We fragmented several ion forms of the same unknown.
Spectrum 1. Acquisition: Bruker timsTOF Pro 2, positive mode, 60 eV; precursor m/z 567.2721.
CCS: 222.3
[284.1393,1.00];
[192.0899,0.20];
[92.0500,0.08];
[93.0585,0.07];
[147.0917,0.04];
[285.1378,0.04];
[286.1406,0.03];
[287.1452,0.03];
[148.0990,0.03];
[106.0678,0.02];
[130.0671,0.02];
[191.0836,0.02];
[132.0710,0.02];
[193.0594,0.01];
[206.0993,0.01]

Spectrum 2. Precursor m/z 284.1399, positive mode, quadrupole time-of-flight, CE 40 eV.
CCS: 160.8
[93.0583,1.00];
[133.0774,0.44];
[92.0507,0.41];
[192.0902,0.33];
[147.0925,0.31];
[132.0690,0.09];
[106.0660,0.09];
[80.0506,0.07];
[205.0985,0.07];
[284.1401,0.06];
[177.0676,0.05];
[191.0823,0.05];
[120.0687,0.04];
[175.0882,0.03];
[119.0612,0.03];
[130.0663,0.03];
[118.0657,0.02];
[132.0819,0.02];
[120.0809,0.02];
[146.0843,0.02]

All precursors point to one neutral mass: 283.1324 from 567.2721 as [2M+H]+; 283.1326 from 284.1399 as [M+H]+.
- What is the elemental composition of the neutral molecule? C16H17N3O2
- Annotated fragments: from the [2M+H]+ precursor, 284.1393 C16H18N3O2+; 147.0917 C9H11N2+; 93.0585 C6H7N+; 92.0500 C6H6N+
- SMILES: O1CCN(c2cc(NCc3cccnc3)ccc2C)C1=O
